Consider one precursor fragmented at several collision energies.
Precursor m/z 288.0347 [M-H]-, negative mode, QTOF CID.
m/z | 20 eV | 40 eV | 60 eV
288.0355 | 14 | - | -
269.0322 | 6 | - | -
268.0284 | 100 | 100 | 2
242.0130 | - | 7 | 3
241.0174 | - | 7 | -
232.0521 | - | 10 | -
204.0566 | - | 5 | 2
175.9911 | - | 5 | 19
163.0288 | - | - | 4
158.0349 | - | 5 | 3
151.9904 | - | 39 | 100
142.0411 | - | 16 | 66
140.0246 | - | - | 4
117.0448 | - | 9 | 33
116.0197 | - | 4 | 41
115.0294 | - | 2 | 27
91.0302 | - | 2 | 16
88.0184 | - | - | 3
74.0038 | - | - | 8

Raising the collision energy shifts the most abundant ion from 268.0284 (C14H7ClN3O-) to 151.9904 (C7H3ClNO-).
Candidate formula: C14H9ClFN3O. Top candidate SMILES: O=C(Nc1cc(Cl)ccc1F)c1ccc2nccn2c1.
